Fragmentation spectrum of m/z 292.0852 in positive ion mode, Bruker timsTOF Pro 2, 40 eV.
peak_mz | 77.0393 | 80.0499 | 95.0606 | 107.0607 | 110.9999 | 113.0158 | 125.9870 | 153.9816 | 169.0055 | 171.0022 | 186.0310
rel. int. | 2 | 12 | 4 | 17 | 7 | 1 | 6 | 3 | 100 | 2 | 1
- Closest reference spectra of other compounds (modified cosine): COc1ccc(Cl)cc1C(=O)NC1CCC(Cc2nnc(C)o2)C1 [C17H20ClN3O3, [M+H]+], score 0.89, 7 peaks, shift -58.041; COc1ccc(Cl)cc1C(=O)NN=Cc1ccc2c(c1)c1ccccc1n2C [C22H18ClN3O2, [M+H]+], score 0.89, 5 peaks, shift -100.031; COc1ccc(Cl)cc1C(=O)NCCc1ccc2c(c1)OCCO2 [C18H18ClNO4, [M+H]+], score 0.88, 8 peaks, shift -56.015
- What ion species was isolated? [M+H]+
- Formula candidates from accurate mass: C14H14ClN3O2 (+1.6 ppm), C11H18Cl2F3N (+3.7 ppm), C7H11ClFN9O (+6.9 ppm); 47 CHNOPSFCl formulas within 10 ppm
- Neutral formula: C14H14ClN3O2
- What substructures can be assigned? amide, methoxy, benzene ring, imidazole, aryl chloride
- Resolved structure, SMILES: COc1cc(Cl)ccc1C(=O)N1CCc2nc[nH]c2C1
- Compound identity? 5-(4-CHLORO-2-METHOXYBENZOYL)-4,5,6,7-TETRAHYDRO-1H-IMIDAZO[4,5-C]PYRIDINE
